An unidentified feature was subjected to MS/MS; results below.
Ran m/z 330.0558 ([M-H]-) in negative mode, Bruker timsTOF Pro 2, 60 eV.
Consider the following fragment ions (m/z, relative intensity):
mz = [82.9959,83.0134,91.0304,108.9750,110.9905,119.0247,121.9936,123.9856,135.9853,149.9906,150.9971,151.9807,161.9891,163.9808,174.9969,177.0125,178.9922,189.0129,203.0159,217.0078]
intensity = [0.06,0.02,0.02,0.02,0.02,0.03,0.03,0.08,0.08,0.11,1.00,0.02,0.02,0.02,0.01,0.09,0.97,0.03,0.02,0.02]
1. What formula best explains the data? C15H13N3O4S
2. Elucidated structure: c1(NC(=O)c2c(C)noc2C)nc2cc3c(cc2s1)OCCO3
